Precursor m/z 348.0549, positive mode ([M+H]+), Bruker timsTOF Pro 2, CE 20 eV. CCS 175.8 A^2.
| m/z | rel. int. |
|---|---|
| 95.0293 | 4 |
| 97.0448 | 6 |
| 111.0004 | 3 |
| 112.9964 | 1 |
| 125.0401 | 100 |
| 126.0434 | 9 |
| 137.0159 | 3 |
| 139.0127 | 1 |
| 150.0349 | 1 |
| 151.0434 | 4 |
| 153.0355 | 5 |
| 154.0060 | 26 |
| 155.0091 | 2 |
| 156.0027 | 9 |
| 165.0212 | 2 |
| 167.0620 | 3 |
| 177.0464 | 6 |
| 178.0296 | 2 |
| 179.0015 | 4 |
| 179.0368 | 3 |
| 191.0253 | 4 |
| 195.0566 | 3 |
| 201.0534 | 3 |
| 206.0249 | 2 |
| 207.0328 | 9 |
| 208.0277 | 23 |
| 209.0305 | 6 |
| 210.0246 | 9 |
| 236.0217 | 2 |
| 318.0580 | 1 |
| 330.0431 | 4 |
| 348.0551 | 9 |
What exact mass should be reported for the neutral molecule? 347.0473
Parent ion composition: C16H12ClFN3O3+
Note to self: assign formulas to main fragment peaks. 330.0431 C16H10ClFN3O2+, 208.0277 C9H7ClN3O+, 153.0355 C8H6FO2+, 125.0401 C7H6FO+, 97.0448 C6H6F+
How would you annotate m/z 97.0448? C6H6F+
What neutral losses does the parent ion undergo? H2O (water) to 330.0431
Which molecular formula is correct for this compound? C16H11ClFN3O3
What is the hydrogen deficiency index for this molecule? 12
Which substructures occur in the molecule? amide, benzene ring, aryl fluoride, aryl chloride
Elucidated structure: O=C(COc1ccc(F)cc1)Nc1nonc1-c1ccc(Cl)cc1
